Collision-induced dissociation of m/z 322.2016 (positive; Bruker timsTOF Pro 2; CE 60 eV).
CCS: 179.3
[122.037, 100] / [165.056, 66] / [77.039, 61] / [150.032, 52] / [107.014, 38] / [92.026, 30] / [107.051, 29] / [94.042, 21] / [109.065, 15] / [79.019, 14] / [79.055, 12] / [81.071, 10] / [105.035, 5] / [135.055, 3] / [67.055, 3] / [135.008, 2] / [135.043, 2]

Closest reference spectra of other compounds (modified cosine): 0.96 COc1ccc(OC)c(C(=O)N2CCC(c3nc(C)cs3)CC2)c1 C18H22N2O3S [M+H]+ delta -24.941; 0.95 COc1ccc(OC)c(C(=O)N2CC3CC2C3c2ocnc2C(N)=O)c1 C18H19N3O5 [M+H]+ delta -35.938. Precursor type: [M+H]+. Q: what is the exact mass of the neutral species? 321.1940. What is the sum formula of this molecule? C18H27NO4. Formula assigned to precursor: C18H28NO4+. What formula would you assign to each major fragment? 165.056 C9H9O3+, 122.037 C7H6O2+, 77.039 C6H5+. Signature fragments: 105.035 = benzoyl; 77.039 = phenyl. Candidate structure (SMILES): COc1ccc(OC)c(C(=O)NCC(C)(O)C2CCCCC2)c1.
